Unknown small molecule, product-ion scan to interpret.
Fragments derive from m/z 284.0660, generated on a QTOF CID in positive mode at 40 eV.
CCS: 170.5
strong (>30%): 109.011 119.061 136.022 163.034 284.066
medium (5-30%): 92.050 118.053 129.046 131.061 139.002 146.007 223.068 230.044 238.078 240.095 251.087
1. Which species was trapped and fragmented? [M+H]+
2. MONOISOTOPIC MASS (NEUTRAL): 283.0579
3. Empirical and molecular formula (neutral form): C15H10FN3S
4. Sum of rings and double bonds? 12
5. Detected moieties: benzene ring; thiazole; pyrimidine; aryl fluoride
6. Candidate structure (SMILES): Fc1ccc(-c2nc(C=Cc3ccncn3)cs2)cc1
